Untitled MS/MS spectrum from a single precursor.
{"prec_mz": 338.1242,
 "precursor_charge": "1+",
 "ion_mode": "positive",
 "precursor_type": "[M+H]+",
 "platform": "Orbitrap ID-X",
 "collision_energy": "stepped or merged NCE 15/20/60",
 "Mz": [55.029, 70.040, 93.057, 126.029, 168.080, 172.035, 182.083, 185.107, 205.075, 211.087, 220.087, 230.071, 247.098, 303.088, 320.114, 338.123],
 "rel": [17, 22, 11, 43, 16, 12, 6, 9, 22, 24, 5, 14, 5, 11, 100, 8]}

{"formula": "C17H15N5O3", "smiles": "Nc1c(C(=O)Nc2ccccc2Nc2ccccc2)[nH]c(=O)[nH]c1=O"}
